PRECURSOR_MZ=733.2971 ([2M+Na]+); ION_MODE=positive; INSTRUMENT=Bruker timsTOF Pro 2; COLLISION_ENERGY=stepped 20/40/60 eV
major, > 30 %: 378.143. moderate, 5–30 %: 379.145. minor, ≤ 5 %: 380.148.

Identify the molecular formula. C19H21N3O4.
